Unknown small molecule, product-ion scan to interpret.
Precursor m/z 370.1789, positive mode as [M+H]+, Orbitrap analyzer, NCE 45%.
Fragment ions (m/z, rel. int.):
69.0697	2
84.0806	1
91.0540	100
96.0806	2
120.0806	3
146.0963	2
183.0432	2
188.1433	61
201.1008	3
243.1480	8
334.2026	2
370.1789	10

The [M+H]+ assignment implies a neutral mass of 370.1789 - 1.0073 = 369.1716 Da.
Elemental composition C20H24ClN5 (-1.1 ppm, RDBE 11), picked from 33 formulas within 5 ppm.
Formulas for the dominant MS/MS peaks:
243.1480 C13H17N5+, loss of C7H8Cl
188.1433 C13H18N+, loss of C7H7ClN4
120.0806 C8H10N+, loss of C12H15ClN4
91.0540 C7H7+, loss of C13H18ClN5; benzyl/tropylium
For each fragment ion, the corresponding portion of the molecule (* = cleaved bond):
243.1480 *c1nc(N(C)C2CN(*)CCC2C)c2cc[nH]c2n1
188.1433 *C1CN(Cc2ccccc2)CCC1C
91.0540 *Cc1ccccc1
Record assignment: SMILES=CC1CCN(Cc2ccccc2)CC1N(C)c1nc(Cl)nc2[nH]ccc12; formula=C20H24ClN5
